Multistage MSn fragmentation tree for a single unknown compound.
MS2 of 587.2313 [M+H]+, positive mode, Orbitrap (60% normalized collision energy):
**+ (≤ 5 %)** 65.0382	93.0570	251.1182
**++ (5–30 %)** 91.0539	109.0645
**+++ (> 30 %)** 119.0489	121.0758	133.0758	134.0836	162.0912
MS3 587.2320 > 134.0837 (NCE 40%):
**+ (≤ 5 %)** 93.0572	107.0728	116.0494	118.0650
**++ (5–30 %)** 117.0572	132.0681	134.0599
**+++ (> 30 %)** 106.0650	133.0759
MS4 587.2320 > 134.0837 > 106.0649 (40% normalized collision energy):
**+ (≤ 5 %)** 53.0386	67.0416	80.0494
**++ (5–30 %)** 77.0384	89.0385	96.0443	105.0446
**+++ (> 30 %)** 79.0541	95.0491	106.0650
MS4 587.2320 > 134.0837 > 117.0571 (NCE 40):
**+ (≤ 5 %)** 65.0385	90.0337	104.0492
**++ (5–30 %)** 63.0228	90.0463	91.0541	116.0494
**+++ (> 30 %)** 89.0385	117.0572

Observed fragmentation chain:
C32H35N4O5S+ -(C24H25N2O5S)-> C8H10N2+ -(CH2N)-> C7H8N+
C32H35N4O5S+ -(C24H25N2O5S)-> C8H10N2+ -(H3N)-> C8H7N+
FORMULA: C32H34N4O5S
SMILES: COc1ccc(-c2cccc(C(=O)N(C)C)c2)cc1S(=O)(=O)Nc1cccc(NCCNC(=O)c2cccc(C)c2)c1
NAME: Orexin 2 Receptor Agonist
